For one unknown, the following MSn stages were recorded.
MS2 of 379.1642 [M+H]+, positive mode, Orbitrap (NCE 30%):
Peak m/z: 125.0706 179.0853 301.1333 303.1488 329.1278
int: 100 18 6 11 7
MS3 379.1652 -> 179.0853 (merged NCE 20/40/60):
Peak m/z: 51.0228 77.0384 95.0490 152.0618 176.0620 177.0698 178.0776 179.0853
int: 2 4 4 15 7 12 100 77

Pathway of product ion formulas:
C22H23N2O4+ -(C8H12N2O4)-> C14H11+
formula	C22H22N2O4
smiles	COC(c1ccccc1)(c1ccccc1)C(Oc1nc(C)cc(C)n1)C(=O)O
name	Ambrisentan
